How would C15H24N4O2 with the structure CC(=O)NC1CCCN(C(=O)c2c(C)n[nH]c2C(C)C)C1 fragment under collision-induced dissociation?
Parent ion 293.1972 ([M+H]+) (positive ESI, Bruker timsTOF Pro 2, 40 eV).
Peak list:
83.062, int 2 "C4H7N2+"
84.082, int 15 "C5H10N+"
95.061, int 3 "C5H7N2+"
123.056, int 8 "C6H7N2O+"
123.093, int 8 "C7H11N2+"
126.092, int 3 "C7H12NO+"
133.077, int 7 "C8H9N2+"
136.064, int 4 "C7H8N2O+"
143.119, int 19 "C7H15N2O+"
151.087, int 100 "C8H11N2O+"
CCS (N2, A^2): 168.4
